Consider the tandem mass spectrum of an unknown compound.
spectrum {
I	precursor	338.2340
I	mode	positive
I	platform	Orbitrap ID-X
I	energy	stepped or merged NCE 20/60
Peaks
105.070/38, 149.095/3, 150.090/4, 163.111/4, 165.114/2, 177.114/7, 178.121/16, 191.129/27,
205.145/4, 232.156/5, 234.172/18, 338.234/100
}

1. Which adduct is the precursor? [M+H]+
2. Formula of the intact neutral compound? C20H27N5
3. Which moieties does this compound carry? tertiary amine, benzene ring, piperazine, pyrrolidine, pyrimidine
4. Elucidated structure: CC(c1ccccc1)N1CCN(c2cc(N3CCCC3)ncn2)CC1
5. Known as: 4-[4-(1-phenylethyl)piperazin-1-yl]-6-(pyrrolidin-1-yl)pyrimidine
